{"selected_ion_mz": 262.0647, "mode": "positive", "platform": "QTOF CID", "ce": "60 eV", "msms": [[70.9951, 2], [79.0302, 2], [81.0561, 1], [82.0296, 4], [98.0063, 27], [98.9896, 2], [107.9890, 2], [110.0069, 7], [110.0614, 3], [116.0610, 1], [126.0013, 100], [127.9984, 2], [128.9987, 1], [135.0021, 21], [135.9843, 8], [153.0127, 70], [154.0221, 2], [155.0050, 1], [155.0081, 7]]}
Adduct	[M+H]+
Candidate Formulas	C12H11N3O2S (+0.9 ppm), C20H7N (-1.6 ppm), C7H12ClN7S (+4.1 ppm), C11H16ClNO2S (-6.1 ppm); 31 CHNOPSFCl formulas within 10 ppm
Formula	C12H11N3O2S
Precursor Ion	C12H12N3O2S+
Fragments	153.0127 C6H5N2OS+; 135.9843 C6H2NOS+; 135.0021 C6H3N2S+; 82.0296 C4H4NO+
Rdbe	9
Smiles	C#CCNC(=O)CCn1cnc2sccc2c1=O
